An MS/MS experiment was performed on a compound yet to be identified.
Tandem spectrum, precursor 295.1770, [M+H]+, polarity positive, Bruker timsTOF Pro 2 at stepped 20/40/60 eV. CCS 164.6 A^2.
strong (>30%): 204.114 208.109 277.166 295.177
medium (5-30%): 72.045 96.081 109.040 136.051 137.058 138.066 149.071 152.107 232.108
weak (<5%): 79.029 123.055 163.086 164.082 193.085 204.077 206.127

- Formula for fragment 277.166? C14H21N4O2+
- Losses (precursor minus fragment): H2O (water) to 277.166
- What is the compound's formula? C14H22N4O3
- What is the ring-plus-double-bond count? 6
- Substructures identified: amide, alcohol, methoxy, aniline nitrogen, piperidine, pyrimidine
- SMILES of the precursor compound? COc1cc(N2CCCC(O)(CC(=O)N(C)C)C2)ncn1
